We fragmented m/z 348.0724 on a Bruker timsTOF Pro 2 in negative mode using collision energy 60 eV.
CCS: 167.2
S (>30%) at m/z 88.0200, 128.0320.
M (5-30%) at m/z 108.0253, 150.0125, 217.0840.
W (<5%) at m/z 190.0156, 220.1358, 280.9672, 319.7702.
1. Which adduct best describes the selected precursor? [M-H]-
2. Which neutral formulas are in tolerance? C17H14ClF2N3O (+0.9 ppm), C13H15F3N3O3P (-1.8 ppm), C16H16ClN3O4 (-9.3 ppm); 99 CHNOPSFCl formulas within 10 ppm
3. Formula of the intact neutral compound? C17H14ClF2N3O
4. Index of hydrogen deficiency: 11
5. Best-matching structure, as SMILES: O=C(NCCc1c[nH]c2c(Cl)cccc12)C(F)(F)c1cccnc1
